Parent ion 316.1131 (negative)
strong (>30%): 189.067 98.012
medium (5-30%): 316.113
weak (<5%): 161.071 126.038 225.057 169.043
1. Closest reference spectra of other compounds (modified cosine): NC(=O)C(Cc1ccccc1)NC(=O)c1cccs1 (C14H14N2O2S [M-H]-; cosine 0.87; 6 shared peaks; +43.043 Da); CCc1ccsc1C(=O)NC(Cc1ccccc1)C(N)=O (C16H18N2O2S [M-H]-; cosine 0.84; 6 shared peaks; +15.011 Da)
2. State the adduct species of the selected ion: [M-H]-
3. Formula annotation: C16H19N3O2S
4. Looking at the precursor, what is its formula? C16H18N3O2S-
5. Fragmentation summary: 189.067 C10H9N2O2-, 161.071 C9H9N2O-, 126.038 C6H8NS-, 98.012 C3H2N2O2-
6. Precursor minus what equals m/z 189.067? C6H9NS
7. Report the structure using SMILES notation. C(Cc1ccccc1)(NC(=O)c1cnc(CCC)s1)C(N)=O
8. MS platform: Bruker timsTOF Pro 2
9. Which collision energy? 20/40/60 eV combined
10. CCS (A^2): 180.0
